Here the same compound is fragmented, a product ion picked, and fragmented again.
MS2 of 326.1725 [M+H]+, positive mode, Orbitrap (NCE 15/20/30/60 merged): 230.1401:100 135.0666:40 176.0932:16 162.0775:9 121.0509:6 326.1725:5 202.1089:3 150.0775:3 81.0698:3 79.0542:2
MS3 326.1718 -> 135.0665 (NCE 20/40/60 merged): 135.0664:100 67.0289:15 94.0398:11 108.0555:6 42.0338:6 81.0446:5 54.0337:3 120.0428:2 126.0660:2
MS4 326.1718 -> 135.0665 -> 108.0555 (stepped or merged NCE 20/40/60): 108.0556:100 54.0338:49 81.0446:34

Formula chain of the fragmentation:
C16H20N7O+ -(C10H13N3O)-> C6H7N4+ -(CHN)-> C5H6N3+
Molecular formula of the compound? C16H19N7O
What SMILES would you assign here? Cc1nnc2c(N3CCCC(COc4ncccn4)C3)nccn12
